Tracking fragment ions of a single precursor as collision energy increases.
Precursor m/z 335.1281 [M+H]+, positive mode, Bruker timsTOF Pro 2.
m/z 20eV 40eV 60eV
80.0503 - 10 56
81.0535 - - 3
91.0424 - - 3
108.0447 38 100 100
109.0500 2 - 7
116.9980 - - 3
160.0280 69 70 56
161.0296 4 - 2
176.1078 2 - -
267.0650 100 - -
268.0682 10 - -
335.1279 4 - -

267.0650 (C11H12ClN4O2+) is most intense at low collision energy but is overtaken by 108.0447 (C6H6NO+) at high collision energy.
Formula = C16H19ClN4O2
Smiles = Cn1ncc(NCc2ccc(OC3CCCC3)nc2)c(Cl)c1=O
